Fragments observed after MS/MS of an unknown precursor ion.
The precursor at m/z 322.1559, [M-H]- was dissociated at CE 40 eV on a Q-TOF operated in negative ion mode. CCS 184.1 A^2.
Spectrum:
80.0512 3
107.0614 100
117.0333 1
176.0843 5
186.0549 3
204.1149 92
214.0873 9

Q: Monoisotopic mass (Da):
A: 323.1634
Q: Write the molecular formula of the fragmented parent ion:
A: C19H20N3O2-
Q: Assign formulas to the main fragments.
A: 214.0873 C13H12NO2-, 204.1149 C11H14N3O-, 186.0549 C11H8NO2-, 176.0843 C9H10N3O-, 107.0614 C6H7N2-, 80.0512 C5H6N-
Q: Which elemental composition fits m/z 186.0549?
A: C11H8NO2-
Q: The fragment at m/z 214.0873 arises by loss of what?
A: C6H8N2
Q: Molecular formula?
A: C19H21N3O2
Q: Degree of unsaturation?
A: 11
Q: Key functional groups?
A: amide, benzene ring, pyridine, pyrrolidine
Q: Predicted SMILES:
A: C(=O)(Nc1cc(C)ccn1)C1CCCN1C(=O)Cc1ccccc1
